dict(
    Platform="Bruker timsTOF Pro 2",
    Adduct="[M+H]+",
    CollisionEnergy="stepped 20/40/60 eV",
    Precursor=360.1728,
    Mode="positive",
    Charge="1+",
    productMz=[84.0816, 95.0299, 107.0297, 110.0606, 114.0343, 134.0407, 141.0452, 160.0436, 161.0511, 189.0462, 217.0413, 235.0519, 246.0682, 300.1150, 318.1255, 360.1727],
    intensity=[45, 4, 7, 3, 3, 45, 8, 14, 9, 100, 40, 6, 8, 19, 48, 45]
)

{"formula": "C19H22FN3O3", "name": "1-(4-fluorophenyl)-3-[3-(propan-2-yloxy)piperidine-1-carbonyl]-1,4-dihydropyridazin-4-one", "smiles": "c1(-n2ccc(=O)c(C(=O)N3CCCC(OC(C)C)C3)n2)ccc(F)cc1"}
